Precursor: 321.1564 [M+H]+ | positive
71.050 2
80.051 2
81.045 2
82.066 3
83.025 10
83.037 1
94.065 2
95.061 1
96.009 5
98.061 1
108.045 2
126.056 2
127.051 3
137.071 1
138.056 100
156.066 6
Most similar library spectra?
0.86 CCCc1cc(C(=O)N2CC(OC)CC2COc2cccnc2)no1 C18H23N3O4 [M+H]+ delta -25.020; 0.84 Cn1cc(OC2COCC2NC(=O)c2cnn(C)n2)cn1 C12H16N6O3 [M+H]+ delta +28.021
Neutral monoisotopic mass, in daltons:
320.1485
Which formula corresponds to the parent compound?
C15H20N4O4
Product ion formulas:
138.056 C7H8NO2+, 96.009 C4H2NO2+, 83.025 C3H3N2O+
Library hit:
(2R,6R)-2-methyl-6-(3-methyl-1,2,4-oxadiazol-5-yl)-4-(5-propyl-1,2-oxazole-3-carbonyl)morpholine
Suggested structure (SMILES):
CCCc1cc(C(=O)N2CC(C)OC(c3nc(C)no3)C2)no1
MS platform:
Bruker timsTOF Pro 2
Collision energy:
60 eV
CCS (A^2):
174.4
